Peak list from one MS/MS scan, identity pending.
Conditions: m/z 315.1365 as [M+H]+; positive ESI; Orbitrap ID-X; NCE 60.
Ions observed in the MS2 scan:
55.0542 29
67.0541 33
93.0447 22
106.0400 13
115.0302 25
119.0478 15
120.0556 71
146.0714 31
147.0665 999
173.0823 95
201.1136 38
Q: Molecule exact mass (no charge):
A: 314.1291
Q: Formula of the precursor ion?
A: C15H16FN6O+
Q: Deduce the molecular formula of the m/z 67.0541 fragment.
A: C5H7+
Q: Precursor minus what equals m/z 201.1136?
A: C4H3FN2O
Q: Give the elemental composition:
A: C15H15FN6O
Q: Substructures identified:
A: aniline nitrogen, piperidine, pyrazole, pyrimidine, aryl fluoride
Q: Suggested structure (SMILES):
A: n1ccc2c(N3CCC(Oc4ncc(F)cn4)CC3)nccn12
Q: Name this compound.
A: 5-fluoro-2-[(1-{pyrazolo[1,5-a]pyrazin-4-yl}piperidin-4-yl)oxy]pyrimidine
